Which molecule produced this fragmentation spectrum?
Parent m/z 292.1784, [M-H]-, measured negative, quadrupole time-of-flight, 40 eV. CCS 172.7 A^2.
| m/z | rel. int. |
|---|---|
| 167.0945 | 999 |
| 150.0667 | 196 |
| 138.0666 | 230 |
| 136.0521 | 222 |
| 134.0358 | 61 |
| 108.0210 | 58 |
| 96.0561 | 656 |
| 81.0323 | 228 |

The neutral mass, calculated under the [M-H]- assumption, is 292.1784 + 1.0073 = 293.1857 Da.
We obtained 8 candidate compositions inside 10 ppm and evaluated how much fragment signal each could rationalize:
C14H23N5O2 +1.7 ppm, 100%
C11H24FN5O3 -2.2 ppm, 73%
C12H28N3O3P -3.9 ppm, 71%
C9H24ClN9 +4.6 ppm, 84%
C14H23N5O2 was retained as the molecular formula: +1.7 ppm, RDBE 6, best fragment agreement.
Annotated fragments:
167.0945 C7H11N4O-, loss of C7H11NO
150.0667 C7H8N3O-, loss of C7H14N2O
138.0666 C6H8N3O-, loss of C8H14N2O
136.0521 C6H6N3O-, loss of C8H16N2O
134.0358 C6H4N3O-, loss of C8H18N2O
108.0210 C4H2N3O-, loss of C10H20N2O
96.0561 C4H6N3-, loss of C10H16N2O2
Each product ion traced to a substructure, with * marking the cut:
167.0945 *NCCC(=O)Nc1ccn(C)n1
150.0667 *CCC(=O)Nc1ccn(C)n1
138.0666 *CC(=O)Nc1ccn(C)n1
136.0521 *CC(=O)Nc1ccn(C)n1
Matched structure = 3-[(cyclohexylcarbamoyl)amino]-N-(1-methyl-1H-pyrazol-3-yl)propanamide, C14H23N5O2, O=C(NCCC(=O)Nc1ccn(C)n1)NC1CCCCC1
Similar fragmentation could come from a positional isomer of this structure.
